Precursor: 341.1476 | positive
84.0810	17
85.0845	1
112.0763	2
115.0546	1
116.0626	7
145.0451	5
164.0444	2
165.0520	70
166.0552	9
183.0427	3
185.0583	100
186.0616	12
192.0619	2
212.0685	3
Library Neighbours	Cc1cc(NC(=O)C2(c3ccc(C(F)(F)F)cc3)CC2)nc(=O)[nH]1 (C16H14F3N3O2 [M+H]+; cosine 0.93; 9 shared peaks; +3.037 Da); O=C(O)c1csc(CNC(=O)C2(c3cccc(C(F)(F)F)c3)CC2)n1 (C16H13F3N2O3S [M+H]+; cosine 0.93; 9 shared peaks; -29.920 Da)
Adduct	[M+H]+
Neutral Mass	340.1399
Candidate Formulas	C9H21ClF4N6O (+0.5 ppm), C17H19F3N2O2 (+1.4 ppm), C12H20ClF3N6 (+3.9 ppm), C7H20F4N8OS (-4.0 ppm), C9H20F4N4O5 (+9.8 ppm); 63 CHNOPSFCl formulas within 10 ppm
Formula	C17H19F3N2O2
Rdbe	8
Smiles	O=C1NCCCCC1NC(=O)C1(c2cccc(C(F)(F)F)c2)CC1
Instrument	Bruker timsTOF Pro 2
Collision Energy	40 eV
Ccs	176.5
